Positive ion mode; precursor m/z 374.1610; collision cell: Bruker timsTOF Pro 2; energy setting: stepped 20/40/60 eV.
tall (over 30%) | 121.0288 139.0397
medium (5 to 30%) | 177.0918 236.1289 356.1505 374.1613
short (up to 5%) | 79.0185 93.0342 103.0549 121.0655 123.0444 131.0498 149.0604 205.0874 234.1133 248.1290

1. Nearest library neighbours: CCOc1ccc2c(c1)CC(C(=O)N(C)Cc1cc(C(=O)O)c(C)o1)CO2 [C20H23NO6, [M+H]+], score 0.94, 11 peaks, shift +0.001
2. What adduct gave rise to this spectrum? [M+H]+
3. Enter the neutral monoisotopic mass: 373.1525
4. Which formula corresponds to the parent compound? C20H23NO6
5. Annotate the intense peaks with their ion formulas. 356.1505 C20H22NO5+; 236.1289 C13H18NO3+; 177.0918 C11H13O2+; 139.0397 C7H7O3+; 121.0288 C7H5O2+
6. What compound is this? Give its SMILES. CCOc1cccc2c1OCC(C(=O)N(C)Cc1cc(C(=O)O)c(C)o1)C2
7. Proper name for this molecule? 5-{[1-(8-ethoxy-3,4-dihydro-2H-1-benzopyran-3-yl)-N-methylformamido]methyl}-2-methylfuran-3-carboxylic acid
